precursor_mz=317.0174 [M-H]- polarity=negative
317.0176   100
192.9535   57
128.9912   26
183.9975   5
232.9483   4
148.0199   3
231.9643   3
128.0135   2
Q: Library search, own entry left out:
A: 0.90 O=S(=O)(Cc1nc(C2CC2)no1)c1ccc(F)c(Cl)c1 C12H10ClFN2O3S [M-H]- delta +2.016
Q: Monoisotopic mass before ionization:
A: 318.0241
Q: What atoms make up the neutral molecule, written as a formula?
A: C12H12ClFN2O3S
Q: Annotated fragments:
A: 192.9535 C6H3ClFO2S-; 128.9912 C6H3ClF-
Q: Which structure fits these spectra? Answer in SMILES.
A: c1cc(S(=O)(=O)Cc2nc(CCC)no2)cc(Cl)c1F
Q: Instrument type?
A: Bruker timsTOF Pro 2
Q: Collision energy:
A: stepped 20/40/60 eV
Q: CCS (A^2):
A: 165.9
